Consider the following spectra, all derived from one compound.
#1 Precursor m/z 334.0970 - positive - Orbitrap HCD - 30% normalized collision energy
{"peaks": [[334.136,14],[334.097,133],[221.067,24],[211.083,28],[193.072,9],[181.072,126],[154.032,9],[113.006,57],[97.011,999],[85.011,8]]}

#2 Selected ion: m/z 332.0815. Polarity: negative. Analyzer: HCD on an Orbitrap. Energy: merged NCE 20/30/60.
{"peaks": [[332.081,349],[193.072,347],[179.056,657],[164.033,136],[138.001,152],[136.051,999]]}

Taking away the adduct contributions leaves 333.0897 from 334.0970 as [M+H]+; 333.0888 from 332.0815 as [M-H]-.
{"formula": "C14H15N5O3S", "fragments": "from the [M-H]- precursor, 193.072 C8H9N4O2-; 179.056 C7H7N4O2-; 164.033 C6H4N4O2-; 138.001 C6H4NOS-", "smiles": "Cn1c(=O)c2c(ncn2CC(=O)NCc2ccsc2)n(C)c1=O"}
